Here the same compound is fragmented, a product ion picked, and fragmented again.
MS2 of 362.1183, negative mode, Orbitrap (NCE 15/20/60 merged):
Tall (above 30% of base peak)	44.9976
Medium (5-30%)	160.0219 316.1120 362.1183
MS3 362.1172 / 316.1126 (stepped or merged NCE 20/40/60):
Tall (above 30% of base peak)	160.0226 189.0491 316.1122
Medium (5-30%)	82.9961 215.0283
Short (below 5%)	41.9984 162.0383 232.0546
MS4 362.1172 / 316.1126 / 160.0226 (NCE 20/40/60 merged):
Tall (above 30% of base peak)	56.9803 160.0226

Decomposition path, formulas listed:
C17H20N3O4S-, minus CH2O2 gives C16H18N3O2S-, minus C7H12N2O2 gives C9H6NS-
- By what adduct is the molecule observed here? [M+HCOO]-
- Determine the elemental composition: C16H19N3O2S
- Give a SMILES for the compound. O=C(NCc1ccnc(-c2cccs2)c1)NC1CCOCC1
